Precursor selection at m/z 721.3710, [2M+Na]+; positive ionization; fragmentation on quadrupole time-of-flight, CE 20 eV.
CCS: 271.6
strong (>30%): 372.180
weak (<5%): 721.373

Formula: C20H23N5O
Fragments: 372.180 C20H23N5NaO+
